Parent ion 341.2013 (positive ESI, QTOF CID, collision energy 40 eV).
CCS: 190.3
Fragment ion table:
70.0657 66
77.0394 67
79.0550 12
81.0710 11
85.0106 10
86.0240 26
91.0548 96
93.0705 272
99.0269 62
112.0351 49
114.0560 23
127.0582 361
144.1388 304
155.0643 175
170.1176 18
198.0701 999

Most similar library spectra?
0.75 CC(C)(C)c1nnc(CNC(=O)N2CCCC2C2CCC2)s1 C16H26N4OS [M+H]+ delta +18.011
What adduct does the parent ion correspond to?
[M+H]+
Which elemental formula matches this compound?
C16H28N4O2S
Proposed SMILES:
CC(C)COC1CCN(C(=O)NCc2nnc(C(C)(C)C)s2)C1
